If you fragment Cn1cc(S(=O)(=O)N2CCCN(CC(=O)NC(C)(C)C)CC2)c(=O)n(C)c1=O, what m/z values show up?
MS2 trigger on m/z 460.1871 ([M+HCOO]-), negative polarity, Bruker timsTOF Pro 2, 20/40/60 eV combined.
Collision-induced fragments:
       m/z  Intensity annotation
   416.197        100 C17H30N5O5S-
   302.155         13
   212.177         30 C11H22N3O-
   155.120          9  C8H15N2O-
Ion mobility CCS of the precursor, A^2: 201.3
